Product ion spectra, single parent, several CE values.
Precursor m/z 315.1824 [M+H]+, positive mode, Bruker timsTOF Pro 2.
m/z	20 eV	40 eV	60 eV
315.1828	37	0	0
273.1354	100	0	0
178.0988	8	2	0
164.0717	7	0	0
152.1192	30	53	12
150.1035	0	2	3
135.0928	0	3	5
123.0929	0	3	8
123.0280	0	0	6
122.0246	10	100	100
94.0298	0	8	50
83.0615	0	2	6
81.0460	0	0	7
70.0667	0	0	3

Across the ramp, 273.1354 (C14H17N4O2+) is the base peak at the low end and 122.0246 (C6H4NO2+) at the high end.
fragments: 273.1354 C14H17N4O2+; 152.1192 C8H14N3+; 122.0246 C6H4NO2+; 94.0298 C5H4NO+
formula: C17H22N4O2
smiles: CC(C)Oc1ccc(C(=O)N2CCCC(c3ccn[nH]3)C2)cn1
name: 2-(propan-2-yloxy)-5-[3-(1H-pyrazol-5-yl)piperidine-1-carbonyl]pyridine
